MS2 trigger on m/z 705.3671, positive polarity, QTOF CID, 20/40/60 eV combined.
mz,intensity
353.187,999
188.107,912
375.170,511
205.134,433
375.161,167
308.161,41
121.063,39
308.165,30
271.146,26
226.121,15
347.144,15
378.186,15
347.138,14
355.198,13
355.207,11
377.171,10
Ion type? [2M+H]+
Give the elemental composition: C21H24N2O3
Which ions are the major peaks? 353.187 C21H25N2O3+; 205.134 C12H17N2O+; 188.107 C12H14NO+
Functional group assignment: amide; methoxy; benzene ring
Which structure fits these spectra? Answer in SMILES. C1(C(=O)Nc2cccc(CNC(=O)Cc3ccccc3OC)c2)CCC1
Known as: N-(3-{[2-(2-methoxyphenyl)acetamido]methyl}phenyl)cyclobutanecarboxamide
